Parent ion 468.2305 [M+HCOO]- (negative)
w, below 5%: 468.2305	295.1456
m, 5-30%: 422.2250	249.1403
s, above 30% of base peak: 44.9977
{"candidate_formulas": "C25H30FN3O2 (+0.2 ppm), C18H30FN9S (-1.4 ppm), C17H29N9O4 (-4.6 ppm); 36 CHNOPSFCl formulas within 5 ppm", "formula": "C25H30FN3O2", "fragments": "422.2250 C25H29FN3O2-, 295.1456 C18H19N2O2-", "groups": "amide, urea, benzene ring, piperidine, aryl fluoride", "smiles": "c1ccc(C2CC(NC(=O)N3CCC(C(=O)NCc4ccc(C)c(F)c4)CC3)C2)cc1", "instrument": "Orbitrap ID-X", "collision_energy": "15% (normalized)"}
